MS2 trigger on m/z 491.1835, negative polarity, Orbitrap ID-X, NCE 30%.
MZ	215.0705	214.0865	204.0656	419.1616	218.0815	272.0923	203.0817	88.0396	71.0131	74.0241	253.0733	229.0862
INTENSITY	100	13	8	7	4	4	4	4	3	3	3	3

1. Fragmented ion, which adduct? [M-H]-
2. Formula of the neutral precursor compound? C27H28N2O7
3. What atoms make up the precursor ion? C27H27N2O7-
4. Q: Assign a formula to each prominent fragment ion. 419.1616 C24H23N2O5-; 272.0923 C15H14NO4-; 218.0815 C12H12NO3-; 215.0705 C13H11O3-; 214.0865 C13H12NO2-; 204.0656 C11H10NO3-; 203.0817 C11H11N2O2-; 88.0396 C3H6NO2-
5. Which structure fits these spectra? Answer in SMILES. Cc1c(OCC(=O)NC(Cc2ccccc2)C(=O)NCCC(=O)O)ccc2c3c(c(=O)oc12)CCC3
6. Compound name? EiM07-17364
